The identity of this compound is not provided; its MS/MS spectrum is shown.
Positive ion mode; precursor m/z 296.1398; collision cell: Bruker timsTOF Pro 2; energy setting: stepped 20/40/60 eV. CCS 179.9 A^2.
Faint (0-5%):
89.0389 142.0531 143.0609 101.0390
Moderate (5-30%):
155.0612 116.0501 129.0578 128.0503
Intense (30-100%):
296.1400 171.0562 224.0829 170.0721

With [M+H]+ as the ion type, we get M = 296.1398 - 1.0073 = 295.1325.
A 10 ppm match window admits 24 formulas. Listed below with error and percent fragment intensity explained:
C8H19FN7O2P +1.1 ppm, 92%
C17H17N3O2 +1.5 ppm, 100%
C10H14FN9O +6.7 ppm, 100%
Equal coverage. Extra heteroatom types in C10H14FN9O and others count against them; C17H17N3O2 stands (+1.5 ppm, RDBE 11).
With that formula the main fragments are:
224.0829 C13H10N3O+, loss of C4H8O
170.0721 C10H8N3+, loss of C7H10O2
129.0578 C9H7N+, loss of C8H11N2O2
128.0503 C9H6N+, loss of C8H12N2O2
Fragment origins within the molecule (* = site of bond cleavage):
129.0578 *c1ccc2ncccc2c1
128.0503 *c1ccc2ncccc2c1
Formula C17H17N3O2 - structure C1(c2nc(-c3ccc4ncccc4c3)no2)CC(OCC)C1.
